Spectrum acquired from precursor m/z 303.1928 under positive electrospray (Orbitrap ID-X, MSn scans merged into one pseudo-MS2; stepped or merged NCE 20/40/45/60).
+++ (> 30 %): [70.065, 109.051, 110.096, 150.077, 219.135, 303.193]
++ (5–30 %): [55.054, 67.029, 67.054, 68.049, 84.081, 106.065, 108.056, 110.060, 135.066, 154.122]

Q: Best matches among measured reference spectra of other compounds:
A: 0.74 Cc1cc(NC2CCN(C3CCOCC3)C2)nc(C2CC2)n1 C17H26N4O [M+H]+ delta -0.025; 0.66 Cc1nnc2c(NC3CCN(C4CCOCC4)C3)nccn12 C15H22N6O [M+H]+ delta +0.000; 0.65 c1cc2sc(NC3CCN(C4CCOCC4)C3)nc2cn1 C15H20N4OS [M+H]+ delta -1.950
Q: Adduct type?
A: [M+H]+
Q: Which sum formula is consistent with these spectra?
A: C15H22N6O
Q: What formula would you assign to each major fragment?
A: 219.135 C10H15N6+; 154.122 C9H16NO+; 150.077 C6H8N5+; 110.096 C7H12N+; 70.065 C4H8N+
Q: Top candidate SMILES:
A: Cc1cc(NC2CCN(C3CCOCC3)C2)n2ncnc2n1
